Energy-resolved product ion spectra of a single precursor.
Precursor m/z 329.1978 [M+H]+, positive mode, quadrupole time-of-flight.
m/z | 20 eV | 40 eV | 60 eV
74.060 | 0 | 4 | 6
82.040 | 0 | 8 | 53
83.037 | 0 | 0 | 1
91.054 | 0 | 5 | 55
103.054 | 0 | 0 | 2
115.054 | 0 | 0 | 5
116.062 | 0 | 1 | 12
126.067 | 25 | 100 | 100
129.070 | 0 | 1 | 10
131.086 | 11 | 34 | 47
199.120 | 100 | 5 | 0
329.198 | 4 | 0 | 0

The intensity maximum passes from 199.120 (C8H15N4O2+) at low energy to 126.067 (C5H8N3O+) at high energy.
Fragments: 199.120 C8H15N4O2+; 131.086 C10H11+; 126.067 C5H8N3O+; 116.062 C9H8+; 91.054 C7H7+; 82.040 C3H4N3+
Formula: C18H24N4O2
Smiles: OCCN(Cc1nnc2n1CCOC2)C1CCCc2ccccc21
